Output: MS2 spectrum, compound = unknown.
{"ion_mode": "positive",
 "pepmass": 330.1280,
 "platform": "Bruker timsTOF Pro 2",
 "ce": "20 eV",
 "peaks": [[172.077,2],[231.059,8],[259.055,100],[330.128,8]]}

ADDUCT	[M+H]+
NEUTRAL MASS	329.1198
PRECURSOR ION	C17H20N3O2S+
FRAGMENTS	259.055 C13H11N2O2S+; 231.059 C12H11N2OS+
FORMULA	C17H19N3O2S
RDBE	10
GROUPS	amide; thioether; benzene ring; pyrimidine
SMILES	Cc1c(-c2ccccc2)[nH]c(SCC(=O)NCC2CC2)nc1=O
